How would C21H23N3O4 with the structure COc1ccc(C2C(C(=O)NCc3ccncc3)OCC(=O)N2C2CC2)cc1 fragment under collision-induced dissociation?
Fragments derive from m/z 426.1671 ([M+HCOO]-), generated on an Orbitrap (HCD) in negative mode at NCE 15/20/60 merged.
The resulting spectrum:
minor [below 5%]: 59.0131 [C2H3O2-], 92.0497 [C6H6N-], 107.0606 [C6H7N2-], 119.0604 [C7H7N2-]
moderate [5-30%]: 44.9976, 191.0447, 214.0857 [C13H12NO2-], 380.1591 [C21H22N3O4-]
major [above 30% of base peak]: 165.0655 [C8H9N2O2-]
